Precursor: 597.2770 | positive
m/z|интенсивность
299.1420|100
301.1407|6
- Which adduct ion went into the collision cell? [2M+H]+
- Enter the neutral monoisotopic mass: 298.1351
- Determine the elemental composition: C14H22N2O3S
- Instrument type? Bruker timsTOF Pro 2
- Energy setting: 20 eV
- CCS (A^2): 244.2
